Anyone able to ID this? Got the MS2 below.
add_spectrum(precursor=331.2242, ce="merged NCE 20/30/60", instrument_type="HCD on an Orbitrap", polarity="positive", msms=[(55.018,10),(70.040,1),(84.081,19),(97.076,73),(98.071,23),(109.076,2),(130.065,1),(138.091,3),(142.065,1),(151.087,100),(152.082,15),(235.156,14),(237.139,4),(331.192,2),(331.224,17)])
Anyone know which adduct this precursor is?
[M+H]+
Deduce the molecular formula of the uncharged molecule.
C17H26N6O
Structure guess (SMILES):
CCn1cnnc1C1CCCCN1C(=O)CCn1nc(C)cc1C
Assigned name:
3-(3,5-DIMETHYL-1H-PYRAZOL-1-YL)-1-[2-(4-ETHYL-4H-1,2,4-TRIAZOL-3-YL)PIPERIDIN-1-YL]PROPAN-1-ONE
